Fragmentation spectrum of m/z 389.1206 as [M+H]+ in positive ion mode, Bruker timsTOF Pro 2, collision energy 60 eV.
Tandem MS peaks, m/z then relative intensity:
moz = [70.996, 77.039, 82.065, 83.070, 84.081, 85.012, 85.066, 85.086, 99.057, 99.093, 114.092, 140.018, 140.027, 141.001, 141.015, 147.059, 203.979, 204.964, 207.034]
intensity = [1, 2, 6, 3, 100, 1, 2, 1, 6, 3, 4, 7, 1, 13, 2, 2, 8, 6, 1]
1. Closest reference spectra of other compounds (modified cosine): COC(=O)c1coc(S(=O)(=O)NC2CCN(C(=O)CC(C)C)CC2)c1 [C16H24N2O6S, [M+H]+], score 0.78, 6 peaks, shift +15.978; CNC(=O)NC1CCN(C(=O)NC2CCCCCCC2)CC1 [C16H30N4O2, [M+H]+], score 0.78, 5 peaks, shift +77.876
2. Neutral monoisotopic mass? 388.1127
3. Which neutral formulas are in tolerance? C15H24Cl2F2N2O3 (+0.3 ppm), C16H24N2O5S2 (+1.7 ppm), C10H18F2N6O8 (-5.4 ppm), C17H20F3N2O3P (-7.8 ppm), C18H26FO2PS2 (+9.6 ppm); 161 CHNOPSFCl formulas within 10 ppm
4. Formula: C16H24N2O5S2
5. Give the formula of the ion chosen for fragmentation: C16H25N2O5S2+
6. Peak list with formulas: 203.979 C6H6NO3S2+, 141.001 C6H5O2S+, 84.081 C5H10N+
7. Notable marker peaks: 84.081 = tetrahydropyridinium (piperidine type)
8. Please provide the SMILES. Cc1csc(C(=O)O)c1S(=O)(=O)NC1CCN(C(=O)C(C)(C)C)CC1
9. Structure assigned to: 3-{[1-(2,2-dimethylpropanoyl)piperidin-4-yl]sulfamoyl}-4-methylthiophene-2-carboxylic acid
